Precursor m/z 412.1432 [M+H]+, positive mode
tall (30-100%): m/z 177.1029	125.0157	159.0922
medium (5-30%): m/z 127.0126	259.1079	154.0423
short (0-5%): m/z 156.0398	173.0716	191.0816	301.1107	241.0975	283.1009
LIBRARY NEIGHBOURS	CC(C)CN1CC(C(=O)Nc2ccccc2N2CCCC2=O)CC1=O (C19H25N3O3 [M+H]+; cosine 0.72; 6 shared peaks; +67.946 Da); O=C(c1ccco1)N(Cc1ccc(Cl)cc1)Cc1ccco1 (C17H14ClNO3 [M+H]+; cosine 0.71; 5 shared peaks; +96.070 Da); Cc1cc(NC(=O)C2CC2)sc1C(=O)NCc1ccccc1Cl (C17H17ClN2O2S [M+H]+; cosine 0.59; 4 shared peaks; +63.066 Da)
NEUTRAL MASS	411.1350
CANDIDATE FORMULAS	C19H29Cl2F2NS (-1.6 ppm), C22H22ClN3O3 (+2.3 ppm), C15H16F3N9O2 (-4.8 ppm), C17H22ClF4N3O2 (+5.5 ppm), C13H29F3N3O2PS2 (-7.7 ppm); 164 CHNOPSFCl formulas within 10 ppm
FORMULA	C22H22ClN3O3
SMILES	O=C(Nc1ccccc1N1CCCC1=O)C1CC(=O)N(Cc2ccccc2Cl)C1
NAME	1-[(2-chlorophenyl)methyl]-5-oxo-N-[2-(2-oxopyrrolidin-1-yl)phenyl]pyrrolidine-3-carboxamide
INSTRUMENT	Bruker timsTOF Pro 2
COLLISION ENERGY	40 eV
CCS	188.3
